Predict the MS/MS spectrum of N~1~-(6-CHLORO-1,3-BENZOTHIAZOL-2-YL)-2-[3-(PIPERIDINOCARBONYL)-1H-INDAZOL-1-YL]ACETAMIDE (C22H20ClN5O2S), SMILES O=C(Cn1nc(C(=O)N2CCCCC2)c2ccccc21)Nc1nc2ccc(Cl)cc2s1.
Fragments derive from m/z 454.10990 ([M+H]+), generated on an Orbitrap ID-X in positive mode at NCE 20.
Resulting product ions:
184.99371	3	C7H6ClN2S+
185.03529	3	C10H5N2O2+
242.12885	11	C14H16N3O+
270.12387	100	C15H16N3O2+
369.02124	27	C17H10ClN4O2S+
387.03152	9
454.11050	93	C22H21ClN5O2S+
